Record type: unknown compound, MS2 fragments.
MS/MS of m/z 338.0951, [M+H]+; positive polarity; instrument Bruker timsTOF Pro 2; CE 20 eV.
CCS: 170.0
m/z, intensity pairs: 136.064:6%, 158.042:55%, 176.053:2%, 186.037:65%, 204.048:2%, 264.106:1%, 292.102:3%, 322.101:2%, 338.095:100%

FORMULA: C15H13F2N3O4
GROUPS: amide, nitro, benzene ring, pyridine
SMILES: CN(C(=O)c1cc(OCC(F)F)ccn1)c1ccc([N+](=O)[O-])cc1
